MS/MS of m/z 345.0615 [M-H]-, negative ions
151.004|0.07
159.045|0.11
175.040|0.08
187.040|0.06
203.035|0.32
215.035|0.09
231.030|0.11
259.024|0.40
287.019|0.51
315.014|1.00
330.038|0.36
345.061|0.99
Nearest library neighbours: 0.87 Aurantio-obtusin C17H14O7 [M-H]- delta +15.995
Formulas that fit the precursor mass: C17H14O8 (-0.3 ppm), C15H14ClF3N2O2 (-2.4 ppm), C14H6N10O2 (+3.6 ppm); 61 CHNOPSFCl formulas within 5 ppm
Formula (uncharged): C17H14O8
Main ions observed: 330.038 C16H10O8-; 315.014 C15H7O8-; 287.019 C14H7O7-; 151.004 C7H3O4-
Which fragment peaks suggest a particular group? 151.004 = flavonoid A-ring RDA ion (1,3A-)
Which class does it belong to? Phenylpropanoids and polyketides > Flavonoids
Which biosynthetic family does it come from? Shikimates and Phenylpropanoids / Flavonoids
Structure, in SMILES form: COc1cc(-c2oc3cc(O)cc(O)c3c(=O)c2O)cc(OC)c1O
What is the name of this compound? Syringetin
MS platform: Orbitrap ID-X, MSn scans merged into one pseudo-MS2
Which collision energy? merged NCE 20/40/45/60
